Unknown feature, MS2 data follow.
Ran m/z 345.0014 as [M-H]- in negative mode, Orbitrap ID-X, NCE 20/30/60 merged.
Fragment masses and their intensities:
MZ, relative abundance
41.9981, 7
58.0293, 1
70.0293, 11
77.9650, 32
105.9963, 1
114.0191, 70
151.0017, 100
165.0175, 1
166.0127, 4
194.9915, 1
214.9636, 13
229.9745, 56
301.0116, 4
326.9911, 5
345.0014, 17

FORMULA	C12H11FN2O5S2
SMILES	NC(=O)CC(NS(=O)(=O)c1cc2cc(F)ccc2s1)C(=O)O
